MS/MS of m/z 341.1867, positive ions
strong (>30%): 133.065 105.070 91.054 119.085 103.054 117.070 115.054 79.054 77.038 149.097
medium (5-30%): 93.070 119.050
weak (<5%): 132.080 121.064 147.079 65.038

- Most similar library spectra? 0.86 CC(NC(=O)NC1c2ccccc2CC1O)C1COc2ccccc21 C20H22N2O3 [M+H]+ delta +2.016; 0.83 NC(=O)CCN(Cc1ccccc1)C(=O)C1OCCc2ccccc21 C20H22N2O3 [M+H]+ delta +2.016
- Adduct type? [M+H]+
- Empirical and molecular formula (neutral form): C20H24N2O3
- Main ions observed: 133.065 C9H9O+; 105.070 C8H9+; 91.054 C7H7+
- Structure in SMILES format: COc1ccc(C)cc1CCNC(=O)NC1c2ccccc2CC1O
- Instrument: Bruker timsTOF Pro 2
- Collision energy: 60 eV
- CCS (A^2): 176.8
